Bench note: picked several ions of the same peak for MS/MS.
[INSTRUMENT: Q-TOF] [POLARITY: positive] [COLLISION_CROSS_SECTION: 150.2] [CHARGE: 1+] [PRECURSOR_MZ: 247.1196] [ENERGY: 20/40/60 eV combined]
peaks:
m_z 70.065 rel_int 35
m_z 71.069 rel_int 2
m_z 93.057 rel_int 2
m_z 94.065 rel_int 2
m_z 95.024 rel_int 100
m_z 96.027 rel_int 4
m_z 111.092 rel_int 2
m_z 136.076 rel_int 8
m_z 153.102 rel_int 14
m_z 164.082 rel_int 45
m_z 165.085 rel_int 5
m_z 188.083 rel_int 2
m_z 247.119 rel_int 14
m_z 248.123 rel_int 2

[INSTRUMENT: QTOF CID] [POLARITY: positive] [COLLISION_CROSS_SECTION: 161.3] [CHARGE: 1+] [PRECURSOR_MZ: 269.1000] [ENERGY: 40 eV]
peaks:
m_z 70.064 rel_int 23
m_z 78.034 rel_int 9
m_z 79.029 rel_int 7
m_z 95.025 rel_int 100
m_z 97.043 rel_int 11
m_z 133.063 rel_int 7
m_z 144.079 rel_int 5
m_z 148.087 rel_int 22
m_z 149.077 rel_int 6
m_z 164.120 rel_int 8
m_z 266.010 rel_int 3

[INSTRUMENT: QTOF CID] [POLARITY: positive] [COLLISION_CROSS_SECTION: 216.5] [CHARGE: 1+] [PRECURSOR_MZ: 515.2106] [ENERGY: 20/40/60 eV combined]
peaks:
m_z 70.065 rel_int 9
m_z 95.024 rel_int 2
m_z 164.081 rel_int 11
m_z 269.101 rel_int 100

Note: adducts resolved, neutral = 246.1123 from 247.1196 as [M+H]+; 246.1108 from 269.1000 as [M+Na]+; 246.1107 from 515.2106 as [2M+Na]+.
Question: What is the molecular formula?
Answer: C12H14N4O2
Question: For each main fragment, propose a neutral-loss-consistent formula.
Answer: from the [M+H]+ precursor, 164.082 C8H10N3O+, 153.102 C8H13N2O+, 136.076 C8H10NO+, 95.024 C4H3N2O+, 70.065 C4H8N+
Question: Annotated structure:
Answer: Cc1cc(C2CCCN2C(=O)c2cc[nH]n2)no1
